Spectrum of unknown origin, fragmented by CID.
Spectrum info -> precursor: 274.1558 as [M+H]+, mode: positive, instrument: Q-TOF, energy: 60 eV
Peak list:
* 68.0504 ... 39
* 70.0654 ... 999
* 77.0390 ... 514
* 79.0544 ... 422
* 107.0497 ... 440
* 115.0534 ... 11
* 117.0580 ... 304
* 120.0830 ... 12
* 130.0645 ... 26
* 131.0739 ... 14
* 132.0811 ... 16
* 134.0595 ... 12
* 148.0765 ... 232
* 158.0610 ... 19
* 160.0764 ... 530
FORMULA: C15H19N3O2
SMILES: Cc1cccc2oc(CCNC(=O)C3CCCN3)nc12
